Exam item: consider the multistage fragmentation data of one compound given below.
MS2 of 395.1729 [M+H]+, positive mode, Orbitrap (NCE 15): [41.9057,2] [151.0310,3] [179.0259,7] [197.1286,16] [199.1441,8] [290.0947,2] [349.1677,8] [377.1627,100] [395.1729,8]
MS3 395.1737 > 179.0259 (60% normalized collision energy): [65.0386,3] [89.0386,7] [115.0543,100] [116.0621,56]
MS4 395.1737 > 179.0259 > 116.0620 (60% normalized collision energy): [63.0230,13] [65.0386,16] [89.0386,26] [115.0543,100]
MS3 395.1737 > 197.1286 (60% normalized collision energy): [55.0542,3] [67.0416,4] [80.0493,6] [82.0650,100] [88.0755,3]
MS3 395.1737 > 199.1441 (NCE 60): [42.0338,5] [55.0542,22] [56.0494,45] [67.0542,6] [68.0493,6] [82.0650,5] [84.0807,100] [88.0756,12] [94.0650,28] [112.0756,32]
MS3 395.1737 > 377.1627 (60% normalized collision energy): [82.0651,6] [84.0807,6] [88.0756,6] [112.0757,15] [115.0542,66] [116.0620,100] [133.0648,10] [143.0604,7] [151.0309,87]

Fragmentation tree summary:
C20H28ClN2O4+ -(C10H20N2O3)-> C10H8ClO+ -(CClO)-> C9H8+
C20H28ClN2O4+ -(C10H11ClO2)-> C10H17N2O2+
C20H28ClN2O4+ -(C10H9ClO2)-> C10H19N2O2+
C20H28ClN2O4+ -(H2O)-> C20H26ClN2O3+
Composition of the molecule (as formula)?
C20H27ClN2O4
Proposed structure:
CCC(O)(C(=O)N1CCC(C(=O)N2CCOCC2)CC1)c1cccc(Cl)c1
